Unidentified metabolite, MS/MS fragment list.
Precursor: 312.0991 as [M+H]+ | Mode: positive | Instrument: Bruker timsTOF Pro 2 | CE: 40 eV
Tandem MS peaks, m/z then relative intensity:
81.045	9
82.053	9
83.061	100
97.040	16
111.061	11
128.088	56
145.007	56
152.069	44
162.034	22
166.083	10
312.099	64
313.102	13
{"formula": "C11H16F3N3O2S", "smiles": "Cn1nccc1S(=O)(=O)N1CCC(C(F)(F)F)C1(C)C"}
